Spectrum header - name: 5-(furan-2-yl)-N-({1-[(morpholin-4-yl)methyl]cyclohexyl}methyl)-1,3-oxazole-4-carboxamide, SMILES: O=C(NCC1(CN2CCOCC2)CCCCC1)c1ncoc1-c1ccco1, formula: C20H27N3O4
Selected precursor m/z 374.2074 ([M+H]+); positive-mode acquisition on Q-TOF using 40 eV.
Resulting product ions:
mz,intensity
100.0766,4
106.0296,5
109.1020,6
161.0352,3
162.0192,100
179.0458,9
191.0458,8
196.1705,11
287.1400,21
374.2083,11
CCS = 185.6
